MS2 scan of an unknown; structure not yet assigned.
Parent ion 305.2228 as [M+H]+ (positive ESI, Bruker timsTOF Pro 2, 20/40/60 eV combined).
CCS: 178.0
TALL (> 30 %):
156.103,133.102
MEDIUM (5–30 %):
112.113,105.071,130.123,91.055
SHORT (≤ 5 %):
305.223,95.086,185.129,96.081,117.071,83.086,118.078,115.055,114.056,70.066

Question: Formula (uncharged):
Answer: C18H28N2O2
Question: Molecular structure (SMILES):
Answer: Cc1cc(C)c(CNC(=O)N2CCC(C)(CO)CC2)c(C)c1
